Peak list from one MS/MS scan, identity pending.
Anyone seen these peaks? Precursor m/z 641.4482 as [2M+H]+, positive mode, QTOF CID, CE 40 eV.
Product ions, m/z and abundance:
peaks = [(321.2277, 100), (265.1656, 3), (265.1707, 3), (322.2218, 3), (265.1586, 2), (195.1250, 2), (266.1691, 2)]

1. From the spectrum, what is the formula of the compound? C17H28N4O2
2. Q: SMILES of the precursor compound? CC(C)COc1cncc(N2CCCN(C(=O)C(C)C)CC2)n1
